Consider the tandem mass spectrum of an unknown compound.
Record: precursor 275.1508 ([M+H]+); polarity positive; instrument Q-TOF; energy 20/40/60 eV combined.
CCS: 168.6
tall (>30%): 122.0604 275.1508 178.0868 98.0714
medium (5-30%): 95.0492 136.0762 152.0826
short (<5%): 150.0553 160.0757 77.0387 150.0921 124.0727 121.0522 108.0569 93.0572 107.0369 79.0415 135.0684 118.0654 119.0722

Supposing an [M+H]+ ion, M works out to 275.1508 - 1.0073 = 274.1435 Da.
Accurate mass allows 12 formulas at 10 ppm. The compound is C14H18N4O2 (+2.0 ppm, 8 rings plus double bonds).
Main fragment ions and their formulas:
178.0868 C10H12NO2+, loss of C4H7N3
152.0826 C7H10N3O+, loss of C7H9NO
150.0553 C8H8NO2+, loss of C6H11N3
136.0762 C8H10NO+, loss of C6H9N3O
122.0604 C7H8NO+, loss of C7H11N3O
98.0714 C4H8N3+, loss of C10H11NO2
95.0492 C6H7O+, loss of C8H12N4O
It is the C14H18N4O2 compound drawn as COc1ccc(NC(=O)CCn2nc(C)nc2C)cc1.
